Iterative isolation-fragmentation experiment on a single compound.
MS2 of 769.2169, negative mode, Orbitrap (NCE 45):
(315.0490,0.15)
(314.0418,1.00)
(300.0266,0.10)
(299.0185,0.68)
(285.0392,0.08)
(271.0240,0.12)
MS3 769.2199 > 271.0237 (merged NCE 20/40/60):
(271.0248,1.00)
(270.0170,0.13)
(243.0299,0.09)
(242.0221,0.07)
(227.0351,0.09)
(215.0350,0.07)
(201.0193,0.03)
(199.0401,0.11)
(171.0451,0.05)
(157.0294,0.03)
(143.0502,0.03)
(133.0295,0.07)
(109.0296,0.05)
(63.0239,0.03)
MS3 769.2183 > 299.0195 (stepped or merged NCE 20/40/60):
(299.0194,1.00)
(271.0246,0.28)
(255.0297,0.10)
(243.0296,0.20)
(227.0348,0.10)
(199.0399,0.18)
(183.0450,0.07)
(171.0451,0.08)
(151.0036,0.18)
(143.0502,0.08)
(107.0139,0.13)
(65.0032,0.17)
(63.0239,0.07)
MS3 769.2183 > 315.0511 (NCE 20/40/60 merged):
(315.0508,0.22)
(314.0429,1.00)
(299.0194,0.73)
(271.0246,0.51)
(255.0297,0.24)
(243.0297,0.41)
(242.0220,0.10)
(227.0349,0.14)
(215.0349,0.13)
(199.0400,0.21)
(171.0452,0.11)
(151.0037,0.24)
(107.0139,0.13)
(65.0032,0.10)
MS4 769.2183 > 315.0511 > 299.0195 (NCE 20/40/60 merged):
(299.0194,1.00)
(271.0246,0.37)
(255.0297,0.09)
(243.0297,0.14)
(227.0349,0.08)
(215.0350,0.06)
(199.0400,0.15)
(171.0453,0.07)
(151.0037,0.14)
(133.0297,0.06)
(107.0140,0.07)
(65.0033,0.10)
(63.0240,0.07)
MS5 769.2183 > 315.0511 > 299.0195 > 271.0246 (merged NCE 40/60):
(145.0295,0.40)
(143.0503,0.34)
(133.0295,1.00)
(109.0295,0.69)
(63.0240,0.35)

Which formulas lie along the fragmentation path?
C34H41O20- -(C20H34O14)-> C14H7O6-
C34H41O20- -(C19H34O13)-> C15H7O7-
C34H41O20- -(C18H30O13)-> C16H11O7- -(CH4)-> C15H7O7- -(CO)-> C14H7O6-
Question: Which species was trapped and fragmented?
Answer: [M-H]-
Question: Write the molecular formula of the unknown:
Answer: C34H42O20
Question: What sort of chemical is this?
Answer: Flavonoids / Flavonoid glycosides
Question: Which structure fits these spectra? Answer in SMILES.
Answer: COc1cc(-c2oc3cc(O)cc(O)c3c(=O)c2OC2OC(COC3OC(C)C(O)C(O)C3O)C(O)C(O)C2OC2OC(C)C(O)C(O)C2O)ccc1O
Question: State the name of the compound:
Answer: Typhaneoside
